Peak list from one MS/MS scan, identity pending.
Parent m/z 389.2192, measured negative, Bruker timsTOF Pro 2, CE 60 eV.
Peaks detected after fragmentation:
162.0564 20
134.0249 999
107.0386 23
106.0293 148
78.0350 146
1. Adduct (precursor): [M-H]-
2. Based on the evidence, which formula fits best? C20H30N4O4
3. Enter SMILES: COc1ccc(NC(=O)C(C)N2CCN(C(=O)CN3CCOCC3)CC2)cc1
4. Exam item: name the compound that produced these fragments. N-(4-methoxyphenyl)-2-{4-[2-(morpholin-4-yl)acetyl]piperazin-1-yl}propanamide
